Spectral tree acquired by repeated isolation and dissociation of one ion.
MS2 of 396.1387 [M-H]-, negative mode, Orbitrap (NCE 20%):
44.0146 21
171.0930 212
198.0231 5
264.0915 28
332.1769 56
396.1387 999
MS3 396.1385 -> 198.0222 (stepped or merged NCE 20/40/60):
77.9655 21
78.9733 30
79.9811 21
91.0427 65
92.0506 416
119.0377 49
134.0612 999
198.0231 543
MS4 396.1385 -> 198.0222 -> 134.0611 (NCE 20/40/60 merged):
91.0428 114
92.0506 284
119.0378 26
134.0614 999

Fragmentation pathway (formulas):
C21H22N3O3S- -(C13H14N2)-> C8H8NO3S-
formula: C21H23N3O3S
smiles: CC(=O)c1ccc(S(=O)(=O)NCCn2nc(C)c(-c3ccccc3)c2C)cc1
